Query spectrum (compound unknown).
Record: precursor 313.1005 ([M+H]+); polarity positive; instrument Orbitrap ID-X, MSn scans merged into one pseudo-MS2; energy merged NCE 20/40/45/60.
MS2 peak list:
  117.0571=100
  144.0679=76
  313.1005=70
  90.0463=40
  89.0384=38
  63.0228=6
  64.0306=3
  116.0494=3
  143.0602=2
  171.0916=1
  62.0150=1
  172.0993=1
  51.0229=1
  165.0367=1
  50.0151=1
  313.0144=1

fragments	144.0679 C9H8N2+; 90.0463 C7H6+; 89.0384 C7H5+
formula	C17H16N2O2S
groups	sulfonamide, benzene ring, pyridine
smiles	Cc1ccc(S(=O)(=O)Nc2cnc3ccccc3c2)cc1C
